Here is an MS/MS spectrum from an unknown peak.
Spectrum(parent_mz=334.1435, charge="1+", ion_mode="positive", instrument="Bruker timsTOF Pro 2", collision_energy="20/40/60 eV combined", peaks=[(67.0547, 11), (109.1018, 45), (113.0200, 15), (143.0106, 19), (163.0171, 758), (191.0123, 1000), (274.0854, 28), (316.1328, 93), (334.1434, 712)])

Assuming [M+H]+, subtracting the adduct gives 334.1435 - 1.0073 = 333.1362 Da for the neutral.
Elemental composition C16H19F4NO2 (+3.1 ppm, RDBE 6), picked from 54 formulas within 10 ppm.
Fragments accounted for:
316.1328 C16H18F4NO+, loss of water (H2O)
163.0171 C7H3F4+, loss of C9H17NO2
109.1018 C8H13+, loss of C8H7F4NO2
Fragment-to-structure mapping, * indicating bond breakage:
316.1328 *CC1(C(C)C)CCN(C(=O)c2cc(F)cc(C(F)(F)F)c2)C1
163.0171 *c1cc(F)cc(C(F)(F)F)c1
Match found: C16H19F4NO2 / C1N(C(=O)c2cc(F)cc(C(F)(F)F)c2)CCC1(CO)C(C)C
Positional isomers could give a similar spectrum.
